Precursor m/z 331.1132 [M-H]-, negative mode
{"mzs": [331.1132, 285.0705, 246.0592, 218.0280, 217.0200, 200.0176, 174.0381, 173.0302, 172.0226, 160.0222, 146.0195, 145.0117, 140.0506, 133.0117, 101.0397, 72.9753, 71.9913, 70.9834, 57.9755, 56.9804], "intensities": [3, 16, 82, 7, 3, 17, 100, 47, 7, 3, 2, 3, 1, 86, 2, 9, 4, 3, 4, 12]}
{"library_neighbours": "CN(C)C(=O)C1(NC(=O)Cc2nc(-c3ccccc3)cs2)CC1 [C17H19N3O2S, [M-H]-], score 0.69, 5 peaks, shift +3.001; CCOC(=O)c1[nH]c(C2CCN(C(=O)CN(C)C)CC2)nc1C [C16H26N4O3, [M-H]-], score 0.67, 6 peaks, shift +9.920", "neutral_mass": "332.1195", "candidate_formulas": "C12H23F2O6P (+1.3 ppm), C17H17F5O (+1.6 ppm), C9H22ClFN6O2S (+2.2 ppm), C17H20N2O3S (+3.0 ppm); 34 CHNOPSFCl formulas within 5 ppm", "formula": "C17H20N2O3S", "smiles": "CCCNC(=O)Nc1cc(-c2ccccc2)sc1C(=O)OCC", "instrument": "Orbitrap ID-X, MSn scans merged into one pseudo-MS2", "collision_energy": "merged NCE 20/30/40/60"}
